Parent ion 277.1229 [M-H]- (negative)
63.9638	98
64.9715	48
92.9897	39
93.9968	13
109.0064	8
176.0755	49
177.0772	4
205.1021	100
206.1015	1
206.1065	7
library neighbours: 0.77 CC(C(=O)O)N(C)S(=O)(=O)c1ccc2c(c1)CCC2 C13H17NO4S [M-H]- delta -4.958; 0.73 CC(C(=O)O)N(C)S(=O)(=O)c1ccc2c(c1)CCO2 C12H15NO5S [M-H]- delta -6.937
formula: C11H22N2O4S
fragments: 205.1021 C8H17N2O2S-, 176.0755 C7H14NO2S-, 63.9638 O2S-
smiles: CCC1CCN(S(=O)(=O)N(C)C(C)C(=O)O)CC1
name: 2-{[(4-ethylpiperidin-1-yl)sulfonyl](methyl)amino}propanoic acid
instrument: Bruker timsTOF Pro 2
collision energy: 40 eV
ccs: 164.4
